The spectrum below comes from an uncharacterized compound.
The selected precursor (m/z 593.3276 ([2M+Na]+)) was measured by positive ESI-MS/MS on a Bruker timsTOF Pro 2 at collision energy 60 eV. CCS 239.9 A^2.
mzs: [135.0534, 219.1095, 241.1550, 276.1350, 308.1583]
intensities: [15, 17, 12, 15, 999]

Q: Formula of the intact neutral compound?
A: C13H23N3O4
Q: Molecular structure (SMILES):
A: COCC1(C(N)=O)CCCN1CC(=O)N1CCOCC1
